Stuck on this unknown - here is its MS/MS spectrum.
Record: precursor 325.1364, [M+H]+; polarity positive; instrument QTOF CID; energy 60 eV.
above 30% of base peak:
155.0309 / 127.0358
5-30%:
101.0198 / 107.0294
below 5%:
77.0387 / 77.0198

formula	C16H18F2N2O3
smiles	Cc1cc(F)c(C(=O)N2CC3COCCC3(C(N)=O)C2)c(F)c1
